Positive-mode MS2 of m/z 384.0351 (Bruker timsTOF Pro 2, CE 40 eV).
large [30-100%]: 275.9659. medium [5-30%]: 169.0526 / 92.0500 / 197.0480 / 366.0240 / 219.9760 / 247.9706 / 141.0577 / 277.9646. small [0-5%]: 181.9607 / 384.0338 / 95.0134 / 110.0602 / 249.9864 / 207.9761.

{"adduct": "[M+H]+", "formula": "C18H14BrN3O2", "precursor_ion": "C18H15BrN3O2+", "fragments": "275.9659 C12H7BrNO2+; 169.0526 C11H7NO+; 92.0500 C6H6N+", "smiles": "Cc1cccc(NC(=O)c2ccc(Oc3ccc(Br)cc3)nc2)n1"}
